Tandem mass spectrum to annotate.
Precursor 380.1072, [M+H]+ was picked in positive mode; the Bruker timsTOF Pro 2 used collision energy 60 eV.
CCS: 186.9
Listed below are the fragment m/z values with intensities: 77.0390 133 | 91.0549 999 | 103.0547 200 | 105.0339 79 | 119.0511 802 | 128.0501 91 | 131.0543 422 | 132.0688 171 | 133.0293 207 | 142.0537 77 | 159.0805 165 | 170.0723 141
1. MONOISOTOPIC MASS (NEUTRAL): 379.0991
2. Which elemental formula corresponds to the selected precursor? C20H18N3O3S+
3. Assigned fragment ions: 170.0723 C10H8N3+; 133.0293 C8H5O2+; 103.0547 C8H7+; 91.0549 C7H7+; 77.0390 C6H5+
4. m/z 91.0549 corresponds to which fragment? C7H7+
5. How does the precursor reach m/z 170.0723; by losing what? C10H10O3S
6. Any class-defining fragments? 105.0339 = benzoyl, 91.0549 = benzyl/tropylium, 77.0390 = phenyl
7. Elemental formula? C20H17N3O3S
8. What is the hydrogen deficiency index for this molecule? 14
9. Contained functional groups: lactone; amide; thioether; benzene ring; pyrazole
10. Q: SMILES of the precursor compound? CSc1cnn(-c2ccccc2)c1NC(=O)C1Cc2ccccc2C(=O)O1
